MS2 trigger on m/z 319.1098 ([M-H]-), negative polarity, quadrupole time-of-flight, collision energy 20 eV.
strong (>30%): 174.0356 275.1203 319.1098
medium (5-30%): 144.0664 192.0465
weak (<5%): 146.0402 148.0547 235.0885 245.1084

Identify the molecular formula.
C16H17FN2O4
Functional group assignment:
carboxylic acid; amide; benzene ring; indole; morpholine; aryl fluoride
Predicted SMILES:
O=C(O)CC1CN(C(=O)Cc2c[nH]c3cc(F)ccc23)CCO1
